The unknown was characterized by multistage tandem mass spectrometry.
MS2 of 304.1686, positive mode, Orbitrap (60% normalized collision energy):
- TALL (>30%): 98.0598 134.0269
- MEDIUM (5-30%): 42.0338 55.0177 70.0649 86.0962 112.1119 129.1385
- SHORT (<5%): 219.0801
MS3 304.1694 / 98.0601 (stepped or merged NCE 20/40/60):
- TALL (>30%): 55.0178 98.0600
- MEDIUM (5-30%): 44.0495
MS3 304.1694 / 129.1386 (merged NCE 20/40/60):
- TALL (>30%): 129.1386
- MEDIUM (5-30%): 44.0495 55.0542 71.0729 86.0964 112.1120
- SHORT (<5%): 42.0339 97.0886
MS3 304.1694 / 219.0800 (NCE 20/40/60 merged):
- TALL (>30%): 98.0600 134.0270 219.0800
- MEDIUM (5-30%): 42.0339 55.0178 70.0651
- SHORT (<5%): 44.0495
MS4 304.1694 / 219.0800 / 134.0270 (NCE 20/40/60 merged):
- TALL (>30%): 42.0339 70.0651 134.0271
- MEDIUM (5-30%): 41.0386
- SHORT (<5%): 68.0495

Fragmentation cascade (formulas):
C13H26N3O3S+, minus C8H18N2O2S gives C5H8NO+
C13H26N3O3S+, minus C6H9NO3S gives C7H17N2+
C13H26N3O3S+, minus C5H11N gives C8H15N2O3S+, minus C4H7NO gives C4H8NO2S+
1. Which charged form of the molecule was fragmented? [M+H]+
2. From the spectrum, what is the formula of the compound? C13H25N3O3S
3. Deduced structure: CN1CCN(C(=O)CCN2CCCS2(=O)=O)C(C)(C)C1
